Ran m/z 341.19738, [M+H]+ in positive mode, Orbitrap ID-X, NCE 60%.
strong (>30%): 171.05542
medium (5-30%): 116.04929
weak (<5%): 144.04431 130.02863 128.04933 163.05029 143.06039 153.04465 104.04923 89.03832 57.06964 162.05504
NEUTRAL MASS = 340.1899
CANDIDATE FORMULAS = C19H24N4O2 (+0.5 ppm), C16H33FO2S2 (-1.5 ppm), C16H28ClF3N2 (+2.3 ppm), C16H25FN4O3 (-2.8 ppm); 19 CHNOPSFCl formulas within 5 ppm
FORMULA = C19H24N4O2
SMILES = CC(C)(C)C(=O)N1CCN(C(=O)c2ccccc2-n2cccn2)CC1
